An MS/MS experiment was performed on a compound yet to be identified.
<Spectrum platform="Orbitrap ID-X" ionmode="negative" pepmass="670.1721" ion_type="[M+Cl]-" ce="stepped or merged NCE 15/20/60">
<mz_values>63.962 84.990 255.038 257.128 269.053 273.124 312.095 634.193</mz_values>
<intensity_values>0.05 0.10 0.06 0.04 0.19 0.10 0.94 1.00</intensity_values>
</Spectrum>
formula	C29H32F3N5O6S
smiles	Cc1cc(N2C(=O)NC(=O)C2(C)C)cc(C)c1CCS(=O)(=O)N1CCC2(CC1)N=C(c1ccc(OC(F)(F)F)cc1)NC2=O
